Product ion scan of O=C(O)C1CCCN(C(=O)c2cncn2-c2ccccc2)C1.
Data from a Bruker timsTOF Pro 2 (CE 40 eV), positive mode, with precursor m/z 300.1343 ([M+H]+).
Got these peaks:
msms = {84.081: (13, "C5H10N+"), 95.025: (2, "C4H3N2O+"), 112.076: (2, "C6H10NO+"), 116.050: 12, 118.066: 3, 128.071: (7, "C6H10NO2+"), 143.061: (8, "C9H7N2+"), 145.077: (17, "C9H9N2+"), 171.056: (100, "C10H7N2O+"), 173.072: (4, "C10H9N2O+"), 300.135: (54, "C16H18N3O3+")}
Ion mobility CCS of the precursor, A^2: 166.1
